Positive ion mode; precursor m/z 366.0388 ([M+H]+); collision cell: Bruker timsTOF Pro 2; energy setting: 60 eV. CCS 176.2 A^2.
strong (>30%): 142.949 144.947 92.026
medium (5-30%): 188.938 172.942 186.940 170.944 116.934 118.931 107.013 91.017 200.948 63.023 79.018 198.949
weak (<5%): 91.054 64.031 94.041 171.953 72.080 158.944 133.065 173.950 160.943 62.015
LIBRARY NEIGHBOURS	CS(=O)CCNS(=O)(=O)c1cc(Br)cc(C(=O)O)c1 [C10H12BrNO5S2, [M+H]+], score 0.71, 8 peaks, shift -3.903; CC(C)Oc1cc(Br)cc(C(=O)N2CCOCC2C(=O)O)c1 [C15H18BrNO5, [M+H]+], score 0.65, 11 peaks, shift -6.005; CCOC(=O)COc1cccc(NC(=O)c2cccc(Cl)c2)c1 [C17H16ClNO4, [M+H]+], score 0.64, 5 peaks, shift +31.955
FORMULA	C13H20BrNO4S
FRAGMENTS	171.953 C6H5BrO+; 170.944 C6H4BrO+; 142.949 C5H4Br+
SMILES	CCCOc1cc(S(=O)(=O)NC(CC)CO)ccc1Br
